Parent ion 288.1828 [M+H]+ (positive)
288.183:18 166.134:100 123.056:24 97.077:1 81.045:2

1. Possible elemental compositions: C12H22FN5O2 (-0.8 ppm), C7H23ClFN9 (+2.2 ppm), C15H21N5O (+3.2 ppm), C10H21F4N5 (+7.7 ppm), C12H25N5OS (-8.6 ppm); 10 CHNOPSFCl formulas within 10 ppm
2. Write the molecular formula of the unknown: C15H21N5O
3. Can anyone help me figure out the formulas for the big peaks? 166.134 C9H16N3+; 123.056 C6H7N2O+
4. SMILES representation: Cc1cc(C2CCCN(C(=O)CCc3c[nH]cn3)C2)[nH]n1
5. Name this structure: 3-(1H-imidazol-4-yl)-1-[3-(3-methyl-1H-pyrazol-5-yl)piperidin-1-yl]propan-1-one
6. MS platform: Bruker timsTOF Pro 2
7. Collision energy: 20 eV
8. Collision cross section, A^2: 170.8
